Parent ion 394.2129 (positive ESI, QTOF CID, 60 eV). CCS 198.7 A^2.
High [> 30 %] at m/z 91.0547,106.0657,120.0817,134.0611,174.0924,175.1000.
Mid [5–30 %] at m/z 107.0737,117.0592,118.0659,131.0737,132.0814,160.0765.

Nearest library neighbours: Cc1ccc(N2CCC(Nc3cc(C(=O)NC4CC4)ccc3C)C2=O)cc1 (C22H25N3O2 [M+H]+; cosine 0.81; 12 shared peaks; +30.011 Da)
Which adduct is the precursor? [M+H]+
Neutral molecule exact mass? 393.2052
Which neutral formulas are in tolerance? C16H32F4NO3P (+0.1 ppm), C23H27N3O3 (+1.0 ppm), C16H33ClN5O2P (-1.1 ppm), C18H30F3N3OS (-1.4 ppm), C16H32FN5OS2 (+6.1 ppm); 61 CHNOPSFCl formulas within 10 ppm
Molecular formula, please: C23H27N3O3
Which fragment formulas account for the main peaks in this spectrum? 175.1000 C11H13NO+; 174.0924 C11H12NO+; 120.0817 C8H10N+; 106.0657 C7H8N+; 91.0547 C7H7+
Functional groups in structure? amide; lactam; aniline nitrogen; benzene ring; morpholine
Inferred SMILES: Cc1ccc(N2CCC(Nc3cccc(C(=O)N4CCOCC4)c3C)C2=O)cc1
